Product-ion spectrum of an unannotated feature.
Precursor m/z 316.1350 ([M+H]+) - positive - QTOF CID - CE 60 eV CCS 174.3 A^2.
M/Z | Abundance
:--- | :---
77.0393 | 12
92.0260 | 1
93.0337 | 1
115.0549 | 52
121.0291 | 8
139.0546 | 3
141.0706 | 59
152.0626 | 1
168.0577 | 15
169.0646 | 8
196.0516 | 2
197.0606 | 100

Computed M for [M+H]+: 316.1350 - 1.0073 = 315.1277
Elemental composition C18H18FNO3 (+2.1 ppm, RDBE 10), picked from 42 formulas within 10 ppm.
Peak-by-peak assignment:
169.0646 C12H9O+, loss of C6H10FNO2
115.0549 C6H8FO+, loss of C12H11NO2
77.0393 C3H6FO+, loss of C15H13NO2
Product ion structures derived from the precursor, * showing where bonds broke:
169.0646 *c1ccccc1Oc1ccccc1
Compound: O=C(c1ccccc1Oc1ccccc1)N1CCC(F)(CO)C1; Formula: C18H18FNO3
